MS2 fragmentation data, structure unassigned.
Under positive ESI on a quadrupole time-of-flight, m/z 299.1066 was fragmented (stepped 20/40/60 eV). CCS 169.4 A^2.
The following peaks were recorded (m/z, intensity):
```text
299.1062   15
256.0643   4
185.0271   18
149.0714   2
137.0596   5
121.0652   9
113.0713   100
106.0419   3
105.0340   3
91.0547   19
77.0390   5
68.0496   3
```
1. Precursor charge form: [M+H-CH3OH]+
2. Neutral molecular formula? C14H22N2O5S
3. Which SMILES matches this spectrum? COCCN(C(C)C(N)=O)S(=O)(=O)c1ccc(OC)c(C)c1
